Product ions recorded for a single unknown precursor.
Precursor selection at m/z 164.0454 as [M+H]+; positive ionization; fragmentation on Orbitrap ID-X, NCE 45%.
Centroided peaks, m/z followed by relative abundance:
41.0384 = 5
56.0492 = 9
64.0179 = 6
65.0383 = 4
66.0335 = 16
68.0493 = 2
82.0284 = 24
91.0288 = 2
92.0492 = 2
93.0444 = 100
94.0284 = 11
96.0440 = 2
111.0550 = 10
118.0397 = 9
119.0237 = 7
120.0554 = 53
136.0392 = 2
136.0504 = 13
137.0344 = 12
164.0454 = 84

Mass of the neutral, [M+H]+ basis: 164.0454 - 1.0073 = 163.0381 Da
The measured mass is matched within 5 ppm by C7H5N3O2 alone (-0.3 ppm, RDBE 7).
Product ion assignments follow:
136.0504 C6H6N3O+, loss of carbon monoxide (CO)
120.0554 C6H6N3+, loss of carbon dioxide (CO2)
118.0397 C6H4N3+, loss of formic acid (or H2O + CO) (CH2O2)
Substructure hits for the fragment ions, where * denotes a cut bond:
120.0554 *c1cccc2nncn12
118.0397 *c1cccc2nncn12
Top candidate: [1,2,4]TRIAZOLO[4,3-A]PYRIDINE-5-CARBOXYLIC ACID, C7H5N3O2, SMILES O=C(O)c1cccc2nncn12
